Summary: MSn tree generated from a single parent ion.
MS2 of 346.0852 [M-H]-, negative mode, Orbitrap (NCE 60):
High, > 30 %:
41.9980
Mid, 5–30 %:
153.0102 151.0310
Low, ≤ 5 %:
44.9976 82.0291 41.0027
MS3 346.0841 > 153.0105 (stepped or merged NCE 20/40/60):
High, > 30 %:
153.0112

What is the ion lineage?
C18H17ClNO4- -(C10H11NO3)-> C8H6ClO-
{"formula": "C18H18ClNO4", "smiles": "c1(C(CNC(=O)OCc2ccccc2)CC(=O)O)ccc(Cl)cc1"}
